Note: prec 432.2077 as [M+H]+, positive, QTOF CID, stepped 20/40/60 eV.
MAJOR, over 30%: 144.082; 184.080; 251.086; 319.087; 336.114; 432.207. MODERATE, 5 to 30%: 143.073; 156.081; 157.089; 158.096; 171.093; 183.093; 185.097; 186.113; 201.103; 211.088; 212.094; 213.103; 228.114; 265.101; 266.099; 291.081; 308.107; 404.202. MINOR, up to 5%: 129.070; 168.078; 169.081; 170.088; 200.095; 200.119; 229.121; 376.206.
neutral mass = 431.1991
fragments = 336.114 C14H18N5O3S+, 319.087 C14H15N4O3S+, 211.088 C13H11N2O+, 184.080 C9H14NOS+, 183.093 C12H11N2+
formula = C21H29N5O3S
rdbe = 10
groups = amide, sulfonamide, benzene ring
smiles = Cc1c(C(=O)NC2CCCCCC2)nnn1-c1cccc2c1CCN(S(C)(=O)=O)C2
